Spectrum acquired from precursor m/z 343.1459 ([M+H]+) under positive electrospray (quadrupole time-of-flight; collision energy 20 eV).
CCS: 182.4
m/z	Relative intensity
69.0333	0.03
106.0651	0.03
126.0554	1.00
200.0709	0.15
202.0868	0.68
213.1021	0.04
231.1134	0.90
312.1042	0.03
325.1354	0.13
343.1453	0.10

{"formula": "C19H19FN2O3", "rdbe": "11", "groups": "amide; benzene ring; aryl fluoride", "smiles": "CNC(=O)C1(C(=O)Nc2cccc(COc3cccc(F)c3)c2)CC1"}
